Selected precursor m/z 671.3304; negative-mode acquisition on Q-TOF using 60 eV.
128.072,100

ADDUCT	[2M-H]-
FORMULA	C17H24N2O5
PRECURSOR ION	C34H47N4O10-
FRAGMENTS	128.072 C6H10NO2-
RDBE	7
SMILES	COc1ccc(CCNC(=O)N2CCCC(C(=O)O)C2)c(OC)c1
NAME	1-{[2-(2,4-dimethoxyphenyl)ethyl]carbamoyl}piperidine-3-carboxylic acid
